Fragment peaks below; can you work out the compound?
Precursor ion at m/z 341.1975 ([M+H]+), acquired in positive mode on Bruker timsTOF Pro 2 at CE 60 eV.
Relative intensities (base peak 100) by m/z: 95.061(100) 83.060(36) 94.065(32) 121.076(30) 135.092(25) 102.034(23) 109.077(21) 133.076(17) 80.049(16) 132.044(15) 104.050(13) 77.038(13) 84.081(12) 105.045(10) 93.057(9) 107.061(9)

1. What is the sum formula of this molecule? C19H24N4O2
2. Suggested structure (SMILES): Cn1cc(C2CN(CCCOc3ccc(C#N)cc3)CC2CO)cn1
3. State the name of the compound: 4-{3-[(3S,4R)-3-(hydroxymethyl)-4-(1-methyl-1H-pyrazol-4-yl)pyrrolidin-1-yl]propoxy}benzonitrile
